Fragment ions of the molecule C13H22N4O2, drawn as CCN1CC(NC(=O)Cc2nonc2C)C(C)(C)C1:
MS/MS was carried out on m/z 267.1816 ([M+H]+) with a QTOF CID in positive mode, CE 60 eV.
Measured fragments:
{79.055, 12} "C6H7+"
{80.050, 4} "C5H6N+"
{81.045, 7} "C4H5N2+"
{81.058, 5} "C5H7N+"
{81.071, 16} "C6H9+"
{82.030, 7} "C4H4NO+"
{82.065, 25} "C5H8N+"
{84.082, 4} "C5H10N+"
{85.040, 4} "C3H5N2O+"
{94.066, 12} "C6H8N+"
{95.073, 8} "C6H9N+"
{96.082, 100} "C6H10N+"
{98.097, 20} "C6H12N+"
{99.056, 4} "C4H7N2O+"
{100.112, 4} "C6H14N+"
{110.097, 12} "C7H12N+"
{111.105, 10} "C7H13N+"
{124.113, 20} "C8H14N+"
{126.129, 78} "C8H16N+"
{210.161, 4}
